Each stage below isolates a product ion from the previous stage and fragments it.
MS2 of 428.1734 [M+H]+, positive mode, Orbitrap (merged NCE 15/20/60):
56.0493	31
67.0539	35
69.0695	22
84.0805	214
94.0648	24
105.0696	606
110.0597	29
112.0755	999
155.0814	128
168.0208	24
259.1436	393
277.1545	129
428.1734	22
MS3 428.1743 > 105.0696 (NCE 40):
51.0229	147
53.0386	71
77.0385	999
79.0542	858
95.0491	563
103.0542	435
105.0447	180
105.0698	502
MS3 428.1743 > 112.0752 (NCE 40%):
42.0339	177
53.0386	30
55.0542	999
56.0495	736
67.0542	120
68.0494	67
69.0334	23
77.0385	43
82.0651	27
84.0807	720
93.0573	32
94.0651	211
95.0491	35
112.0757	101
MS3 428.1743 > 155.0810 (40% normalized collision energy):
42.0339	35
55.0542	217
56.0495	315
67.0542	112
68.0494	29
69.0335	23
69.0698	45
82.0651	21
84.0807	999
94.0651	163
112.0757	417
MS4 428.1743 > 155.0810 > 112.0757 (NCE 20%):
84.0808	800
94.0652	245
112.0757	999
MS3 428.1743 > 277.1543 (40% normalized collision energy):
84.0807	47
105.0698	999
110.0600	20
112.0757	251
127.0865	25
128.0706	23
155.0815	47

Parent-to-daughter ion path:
C23H27ClN3O3+ -(C15H18ClN3O3)-> C8H9+
C23H27ClN3O3+ -(C17H17ClN2O2)-> C6H10NO+
C23H27ClN3O3+ -(C16H16ClNO)-> C7H11N2O2+ -(CHNO)-> C6H10NO+
{"formula": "C23H26ClN3O3", "smiles": "C1CN(C(=O)N2CCOc3ccc(Cl)cc32)CCC1C(=O)NC(C)c1ccccc1", "name": "1-(6-CHLORO-3,4-DIHYDRO-2H-1,4-BENZOXAZINE-4-CARBONYL)-N-(1-PHENYLETHYL)PIPERIDINE-4-CARBOXAMIDE"}
